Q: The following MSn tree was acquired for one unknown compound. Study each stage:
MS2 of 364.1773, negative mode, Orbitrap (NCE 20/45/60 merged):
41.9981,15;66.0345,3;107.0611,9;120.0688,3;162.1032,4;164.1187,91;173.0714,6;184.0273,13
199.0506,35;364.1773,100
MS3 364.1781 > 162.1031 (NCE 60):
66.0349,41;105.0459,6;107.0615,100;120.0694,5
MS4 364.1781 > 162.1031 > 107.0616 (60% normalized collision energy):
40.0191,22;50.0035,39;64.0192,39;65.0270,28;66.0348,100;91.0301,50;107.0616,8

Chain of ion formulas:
C20H22N5O2- -(C11H10N2O2)-> C9H12N3- -(C3H5N)-> C6H7N2-
Question: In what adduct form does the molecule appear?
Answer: [M-H]-
Question: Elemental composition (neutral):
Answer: C20H23N5O2
Question: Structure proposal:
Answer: Cc1[nH]ncc1C1CCN(C(=O)Nc2ccc3ccc(=O)n(C)c3c2)CC1
